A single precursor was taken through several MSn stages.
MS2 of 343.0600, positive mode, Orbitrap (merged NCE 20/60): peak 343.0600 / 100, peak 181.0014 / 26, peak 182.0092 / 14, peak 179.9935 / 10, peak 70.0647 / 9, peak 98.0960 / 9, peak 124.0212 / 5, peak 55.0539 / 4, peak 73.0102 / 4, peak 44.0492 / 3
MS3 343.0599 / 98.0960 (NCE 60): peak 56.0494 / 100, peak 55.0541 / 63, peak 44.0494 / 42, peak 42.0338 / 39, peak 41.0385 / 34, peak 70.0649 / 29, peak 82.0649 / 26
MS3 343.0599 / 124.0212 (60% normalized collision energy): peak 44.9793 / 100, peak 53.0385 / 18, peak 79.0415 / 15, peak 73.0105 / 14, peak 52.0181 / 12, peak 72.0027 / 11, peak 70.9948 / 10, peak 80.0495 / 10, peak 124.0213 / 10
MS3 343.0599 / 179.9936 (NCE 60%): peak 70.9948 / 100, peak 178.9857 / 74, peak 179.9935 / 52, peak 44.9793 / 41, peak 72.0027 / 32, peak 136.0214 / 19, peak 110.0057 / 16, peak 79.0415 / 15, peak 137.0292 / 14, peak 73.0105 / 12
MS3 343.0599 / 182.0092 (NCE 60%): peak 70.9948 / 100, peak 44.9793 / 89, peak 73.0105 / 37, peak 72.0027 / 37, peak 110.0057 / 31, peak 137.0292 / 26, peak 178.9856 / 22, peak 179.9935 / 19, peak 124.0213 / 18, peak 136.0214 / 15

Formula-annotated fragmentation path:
C14H19N2O2S3+, minus C8H7NO2S3 gives C6H12N+
C14H19N2O2S3+, minus C8H13NO2S2 gives C6H6NS+
C14H19N2O2S3+, minus C6H13NO2S gives C8H6NS2+
C14H19N2O2S3+, minus C6H11NO2S gives C8H8NS2+
Q: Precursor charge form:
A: [M+H]+
Q: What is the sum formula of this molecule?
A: C14H18N2O2S3
Q: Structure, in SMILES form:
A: Cc1csc(-c2csc(S(=O)(=O)N3CCCCCC3)c2)n1
Q: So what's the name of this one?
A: 1-{[4-(4-METHYL-1,3-THIAZOL-2-YL)THIOPHEN-2-YL]SULFONYL}AZEPANE
